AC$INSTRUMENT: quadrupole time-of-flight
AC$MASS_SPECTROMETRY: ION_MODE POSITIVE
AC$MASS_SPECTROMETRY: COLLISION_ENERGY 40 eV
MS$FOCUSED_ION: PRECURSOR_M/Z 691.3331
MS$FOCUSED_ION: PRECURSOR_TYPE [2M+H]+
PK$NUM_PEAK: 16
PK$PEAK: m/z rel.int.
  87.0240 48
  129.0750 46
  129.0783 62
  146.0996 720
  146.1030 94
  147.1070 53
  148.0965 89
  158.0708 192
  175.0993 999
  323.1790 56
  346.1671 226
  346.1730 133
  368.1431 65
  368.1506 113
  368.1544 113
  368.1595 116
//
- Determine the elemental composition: C17H23N5OS
- Interpreted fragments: 175.0993 C9H11N4+, 146.0996 C7H16NS+, 129.0750 C7H13S+, 87.0240 C7H3+
- Double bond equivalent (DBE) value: 9
- Any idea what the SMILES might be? CSC1CCCCC1NC(=O)NCc1cccc(-n2cncn2)c1
